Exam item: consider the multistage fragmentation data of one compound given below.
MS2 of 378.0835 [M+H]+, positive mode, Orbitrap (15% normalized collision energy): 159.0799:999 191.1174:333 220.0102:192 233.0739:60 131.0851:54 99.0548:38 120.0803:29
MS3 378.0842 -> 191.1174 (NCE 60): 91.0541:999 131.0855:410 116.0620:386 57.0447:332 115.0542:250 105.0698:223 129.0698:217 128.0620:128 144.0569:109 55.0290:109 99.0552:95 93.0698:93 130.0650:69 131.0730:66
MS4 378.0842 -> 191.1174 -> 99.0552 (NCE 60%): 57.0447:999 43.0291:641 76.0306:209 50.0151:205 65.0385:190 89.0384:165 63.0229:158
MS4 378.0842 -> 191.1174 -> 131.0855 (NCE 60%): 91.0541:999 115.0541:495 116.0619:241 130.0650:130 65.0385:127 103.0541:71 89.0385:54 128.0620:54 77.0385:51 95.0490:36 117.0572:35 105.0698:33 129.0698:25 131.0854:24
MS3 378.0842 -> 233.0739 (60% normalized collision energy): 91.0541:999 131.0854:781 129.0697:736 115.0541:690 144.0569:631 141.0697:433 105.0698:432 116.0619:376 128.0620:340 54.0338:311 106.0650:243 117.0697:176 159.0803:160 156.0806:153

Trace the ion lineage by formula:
C18H18ClFN3OS+ -(C7H3ClFNS)-> C11H15N2O+ -(C7H8)-> C4H7N2O+
C18H18ClFN3OS+ -(C7H3ClFNS)-> C11H15N2O+ -(CH4N2O)-> C10H11+
C18H18ClFN3OS+ -(C6H5ClFN)-> C12H13N2OS+
{"formula": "C18H17ClFN3OS", "class": "Benzenoids > Benzene and substituted derivatives > Halobenzenes", "smiles": "Cc1ccc(C2CC2C(=O)NNC(=S)Nc2ccc(F)c(Cl)c2)cc1"}
